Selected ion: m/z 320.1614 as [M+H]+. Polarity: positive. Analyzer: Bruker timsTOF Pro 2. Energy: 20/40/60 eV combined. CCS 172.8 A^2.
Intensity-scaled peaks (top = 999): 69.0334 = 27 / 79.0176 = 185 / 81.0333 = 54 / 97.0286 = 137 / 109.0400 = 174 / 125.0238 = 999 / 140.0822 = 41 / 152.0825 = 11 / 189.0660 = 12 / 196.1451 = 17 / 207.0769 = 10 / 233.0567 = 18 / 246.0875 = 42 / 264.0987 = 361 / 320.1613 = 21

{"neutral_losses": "C4H8 (butene) to 264.0987", "formula": "C16H21N3O4", "smiles": "C(C)(C)(C)n1nc(C(=O)N(C)Cc2ccc(C(=O)O)o2)cc1C"}
